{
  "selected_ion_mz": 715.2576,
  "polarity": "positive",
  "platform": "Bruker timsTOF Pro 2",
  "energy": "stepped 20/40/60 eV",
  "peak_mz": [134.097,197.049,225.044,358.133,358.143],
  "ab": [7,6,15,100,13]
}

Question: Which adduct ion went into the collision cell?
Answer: [2M+H]+
Question: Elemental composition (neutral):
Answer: C19H20ClN3O2
Question: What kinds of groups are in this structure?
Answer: amide; lactam; benzene ring; pyridine; aryl chloride
Question: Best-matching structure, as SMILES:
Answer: C1C(=O)N(c2cccc(C)c2C)CC1C(=O)N(C)c1ccc(Cl)cn1
